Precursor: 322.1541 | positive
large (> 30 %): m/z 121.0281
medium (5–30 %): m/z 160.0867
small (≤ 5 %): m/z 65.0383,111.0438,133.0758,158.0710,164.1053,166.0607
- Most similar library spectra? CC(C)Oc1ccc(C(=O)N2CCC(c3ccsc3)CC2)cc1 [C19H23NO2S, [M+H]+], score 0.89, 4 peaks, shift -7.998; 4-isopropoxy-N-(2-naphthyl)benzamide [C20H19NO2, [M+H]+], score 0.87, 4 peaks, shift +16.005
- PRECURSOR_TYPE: [M+H]+
- Molecule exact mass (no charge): 321.1477
- Formula: C19H19N3O2
- Structure, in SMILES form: CC(C)Oc1ccc(C(=O)Nc2cccc(-c3ccn[nH]3)c2)cc1
- Instrument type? Orbitrap ID-X
- CE: 60% (normalized)
